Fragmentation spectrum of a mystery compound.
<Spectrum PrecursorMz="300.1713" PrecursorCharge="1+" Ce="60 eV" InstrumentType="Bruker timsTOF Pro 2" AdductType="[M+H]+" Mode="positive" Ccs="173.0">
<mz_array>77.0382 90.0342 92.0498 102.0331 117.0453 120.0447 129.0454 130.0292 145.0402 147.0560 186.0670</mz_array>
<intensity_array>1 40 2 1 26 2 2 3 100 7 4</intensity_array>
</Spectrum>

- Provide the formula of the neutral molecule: C17H21N3O2
- Which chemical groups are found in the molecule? amide; benzene ring; pyrimidine
- Proposed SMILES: CN(CC1CCCCC1)C(=O)c1nc2ccccc2c(=O)[nH]1
- Library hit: N-(cyclohexylmethyl)-N-methyl-4-oxo-3,4-dihydroquinazoline-2-carboxamide
